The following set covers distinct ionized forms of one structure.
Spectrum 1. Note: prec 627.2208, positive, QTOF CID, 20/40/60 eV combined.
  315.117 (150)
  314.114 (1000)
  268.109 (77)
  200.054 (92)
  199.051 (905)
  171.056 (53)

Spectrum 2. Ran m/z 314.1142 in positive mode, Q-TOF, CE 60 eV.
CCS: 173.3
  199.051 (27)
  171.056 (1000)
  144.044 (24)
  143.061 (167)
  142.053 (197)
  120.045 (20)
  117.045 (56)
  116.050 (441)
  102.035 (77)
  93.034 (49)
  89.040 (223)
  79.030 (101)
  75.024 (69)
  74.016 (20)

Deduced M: 313.1068 from 627.2208 as [2M+H]+; 313.1069 from 314.1142 as [M+H]+.
Which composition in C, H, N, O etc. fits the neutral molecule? C16H15N3O4
Assign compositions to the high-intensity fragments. from the [2M+H]+ precursor, 314.114 C16H16N3O4+; 268.109 C15H14N3O2+; 199.051 C11H7N2O2+; 171.056 C10H7N2O+
Deduced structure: O=C(O)C1CCCN1C(=O)c1cccc(Oc2cnccn2)c1
